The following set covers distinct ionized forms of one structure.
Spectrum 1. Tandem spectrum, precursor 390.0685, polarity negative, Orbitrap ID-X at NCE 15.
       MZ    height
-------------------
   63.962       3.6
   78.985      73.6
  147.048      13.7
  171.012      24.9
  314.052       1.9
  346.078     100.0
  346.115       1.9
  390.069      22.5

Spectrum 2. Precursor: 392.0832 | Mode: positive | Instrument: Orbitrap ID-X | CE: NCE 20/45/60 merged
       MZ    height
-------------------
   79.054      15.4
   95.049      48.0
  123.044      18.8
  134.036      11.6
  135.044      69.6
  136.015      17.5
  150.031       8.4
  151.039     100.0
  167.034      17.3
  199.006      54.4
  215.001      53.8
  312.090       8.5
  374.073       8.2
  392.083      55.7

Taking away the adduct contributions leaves 391.0758 from 390.0685 as [M-H]-, 391.0759 from 392.0832 as [M+H]+.
- What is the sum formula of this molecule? C15H21NO7S2
- Main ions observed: from the [M-H]- precursor, 346.078 C14H20NO5S2-, 171.012 C7H7O3S-, 147.048 C6H11O2S-, 78.985 CH3O2S-, 63.962 O2S-
- Enter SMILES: COc1ccc(S(=O)(=O)N2CCCC(S(C)(=O)=O)CC2)cc1C(=O)O
